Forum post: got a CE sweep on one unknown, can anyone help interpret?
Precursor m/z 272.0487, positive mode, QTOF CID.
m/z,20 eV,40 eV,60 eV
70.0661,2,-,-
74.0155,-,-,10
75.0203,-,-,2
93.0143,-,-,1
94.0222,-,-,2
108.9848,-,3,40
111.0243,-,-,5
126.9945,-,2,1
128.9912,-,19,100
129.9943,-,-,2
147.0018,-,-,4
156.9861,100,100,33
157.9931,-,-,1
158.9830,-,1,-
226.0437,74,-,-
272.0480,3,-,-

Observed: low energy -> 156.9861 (C7H3ClFO+) base peak; high energy -> 128.9912 (C6H3ClF+) base peak.
How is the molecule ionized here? [M+H]+. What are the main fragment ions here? 226.0437 C11H10ClFNO+, 156.9861 C7H3ClFO+, 128.9912 C6H3ClF+. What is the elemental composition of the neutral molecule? C12H11ClFNO3. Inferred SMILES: O=C(O)C1CCCN1C(=O)c1cc(Cl)ccc1F.
